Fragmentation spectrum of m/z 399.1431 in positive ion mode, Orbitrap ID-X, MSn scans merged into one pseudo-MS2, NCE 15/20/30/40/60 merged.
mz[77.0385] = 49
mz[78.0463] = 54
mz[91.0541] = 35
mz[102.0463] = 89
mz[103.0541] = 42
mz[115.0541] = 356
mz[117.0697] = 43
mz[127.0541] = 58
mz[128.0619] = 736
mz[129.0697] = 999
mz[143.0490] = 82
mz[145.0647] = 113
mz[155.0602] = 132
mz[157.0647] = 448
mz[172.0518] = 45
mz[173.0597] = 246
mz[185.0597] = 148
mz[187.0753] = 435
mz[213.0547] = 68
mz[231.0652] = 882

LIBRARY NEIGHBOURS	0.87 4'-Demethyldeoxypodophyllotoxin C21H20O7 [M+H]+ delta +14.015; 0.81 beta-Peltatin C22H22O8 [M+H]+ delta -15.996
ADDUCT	[M+H]+
NEUTRAL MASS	398.1366
FORMULA	C22H22O7
CLASS	Lignans, neolignans and related compounds / Lignan lactones
NP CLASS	Shikimates and Phenylpropanoids; Lignans
GROUPS	lactone, methoxy, benzene ring
SMILES	COc1cc(C2c3cc4c(cc3CC3COC(=O)C32)OCO4)cc(OC)c1OC
NAME	Deoxypodophyllotoxin
REPORTED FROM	Anthriscus sylvestris, Podophyllum peltatum and others
